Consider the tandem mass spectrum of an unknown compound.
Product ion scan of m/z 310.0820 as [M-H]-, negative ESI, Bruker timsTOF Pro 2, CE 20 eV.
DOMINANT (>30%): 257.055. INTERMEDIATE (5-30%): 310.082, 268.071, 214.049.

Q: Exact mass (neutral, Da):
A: 311.0882
Q: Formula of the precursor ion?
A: C14H11F3N3O2-
Q: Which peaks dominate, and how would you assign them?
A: 268.071 C12H9F3N3O-, 257.055 C11H8F3N2O2-, 214.049 C10H7F3NO-
Q: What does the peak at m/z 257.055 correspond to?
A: C11H8F3N2O2-
Q: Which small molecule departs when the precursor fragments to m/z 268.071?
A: C2H2O
Q: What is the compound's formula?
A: C14H12F3N3O2
Q: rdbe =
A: 9
Q: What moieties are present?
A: imide, nitrile, urea, benzene ring, trifluoromethyl
Q: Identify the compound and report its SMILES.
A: N#CCCN1C(=O)CC(c2ccc(C(F)(F)F)cc2)NC1=O
